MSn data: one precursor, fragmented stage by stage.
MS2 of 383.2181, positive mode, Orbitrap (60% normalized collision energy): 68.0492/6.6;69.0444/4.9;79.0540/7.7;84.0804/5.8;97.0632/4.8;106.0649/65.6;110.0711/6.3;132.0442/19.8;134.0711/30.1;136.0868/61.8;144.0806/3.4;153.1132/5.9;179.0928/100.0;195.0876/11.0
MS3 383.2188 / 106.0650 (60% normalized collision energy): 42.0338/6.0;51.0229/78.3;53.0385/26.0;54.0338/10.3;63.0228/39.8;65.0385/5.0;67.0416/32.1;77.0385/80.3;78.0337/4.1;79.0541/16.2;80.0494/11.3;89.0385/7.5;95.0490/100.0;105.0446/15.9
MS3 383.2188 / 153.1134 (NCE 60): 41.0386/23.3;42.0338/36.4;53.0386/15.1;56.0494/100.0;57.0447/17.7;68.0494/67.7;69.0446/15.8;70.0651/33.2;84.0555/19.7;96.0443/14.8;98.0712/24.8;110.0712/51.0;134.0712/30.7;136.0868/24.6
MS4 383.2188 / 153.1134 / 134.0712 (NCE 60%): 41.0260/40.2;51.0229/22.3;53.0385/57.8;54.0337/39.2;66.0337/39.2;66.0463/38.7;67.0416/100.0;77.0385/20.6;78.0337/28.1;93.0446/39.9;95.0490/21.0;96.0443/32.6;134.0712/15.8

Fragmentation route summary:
C20H27N6O2+, minus C13H19N5O2 gives C7H8N+
C20H27N6O2+, minus C13H14N2O2 gives C7H13N4+, minus H5N gives C7H8N3+
Adduct: [M+H]+
Formula: C20H26N6O2
Smiles: Cc1nnc2n1CC(NC(=O)Nc1cccc(CN3CCCCC3=O)c1)CC2
